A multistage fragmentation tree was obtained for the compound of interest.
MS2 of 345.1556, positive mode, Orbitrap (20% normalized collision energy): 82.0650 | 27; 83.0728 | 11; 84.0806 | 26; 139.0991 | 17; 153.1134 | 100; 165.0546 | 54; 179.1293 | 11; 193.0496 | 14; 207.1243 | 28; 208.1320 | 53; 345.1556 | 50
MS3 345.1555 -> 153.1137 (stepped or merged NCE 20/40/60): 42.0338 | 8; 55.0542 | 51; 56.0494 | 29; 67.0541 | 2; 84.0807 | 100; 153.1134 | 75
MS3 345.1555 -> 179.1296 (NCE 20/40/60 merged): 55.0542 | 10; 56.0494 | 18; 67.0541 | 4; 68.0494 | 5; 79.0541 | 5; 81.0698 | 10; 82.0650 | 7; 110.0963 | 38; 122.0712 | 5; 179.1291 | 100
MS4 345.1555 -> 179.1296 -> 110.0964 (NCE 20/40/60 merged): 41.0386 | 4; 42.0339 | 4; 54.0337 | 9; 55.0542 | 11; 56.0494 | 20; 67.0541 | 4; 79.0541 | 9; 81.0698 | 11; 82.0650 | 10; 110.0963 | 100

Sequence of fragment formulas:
C17H21N4O4+ -(C10H8O4)-> C7H13N4+
C17H21N4O4+ -(C8H6O4)-> C9H15N4+ -(C2H3N3)-> C7H12N+
- Ion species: [M+H]+
- So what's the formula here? C17H20N4O4
- Canonical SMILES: CC(Oc1ccc2c(c1)OCO2)C(=O)N1CCC(n2nccn2)CC1
